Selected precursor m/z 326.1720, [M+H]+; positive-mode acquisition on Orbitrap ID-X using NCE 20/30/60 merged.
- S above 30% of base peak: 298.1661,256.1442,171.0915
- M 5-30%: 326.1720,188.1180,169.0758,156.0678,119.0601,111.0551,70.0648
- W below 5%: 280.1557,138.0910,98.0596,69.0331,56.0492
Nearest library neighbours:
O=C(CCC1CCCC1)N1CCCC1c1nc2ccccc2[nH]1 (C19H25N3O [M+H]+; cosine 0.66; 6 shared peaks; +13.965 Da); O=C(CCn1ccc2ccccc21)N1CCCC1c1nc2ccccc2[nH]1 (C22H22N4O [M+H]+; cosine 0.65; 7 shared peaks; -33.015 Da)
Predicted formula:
C16H19N7O
Formula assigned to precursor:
C16H20N7O+
Diagnostic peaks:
70.0648 = pyrrolinium (proline/pyrrolidine immonium)
Write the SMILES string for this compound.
O=C(CCCn1cnnn1)N1CCCC1c1nc2ccccc2[nH]1
